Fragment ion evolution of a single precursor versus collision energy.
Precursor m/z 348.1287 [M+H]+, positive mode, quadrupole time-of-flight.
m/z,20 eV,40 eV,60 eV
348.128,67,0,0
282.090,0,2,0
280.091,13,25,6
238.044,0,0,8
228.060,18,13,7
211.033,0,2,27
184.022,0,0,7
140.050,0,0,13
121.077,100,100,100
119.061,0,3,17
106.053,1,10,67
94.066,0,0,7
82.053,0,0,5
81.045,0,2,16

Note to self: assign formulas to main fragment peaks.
280.091 C16H14N3S+, 228.060 C12H10N3S+, 211.033 C12H7N2S+, 121.077 C7H9N2+, 119.061 C7H7N2+, 106.053 C6H6N2+, 81.045 C4H5N2+
Molecular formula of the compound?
C19H17N5S
Which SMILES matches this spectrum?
c1ccc(-c2csc3ncnc(N4CCCC4c4ncc[nH]4)c23)cc1
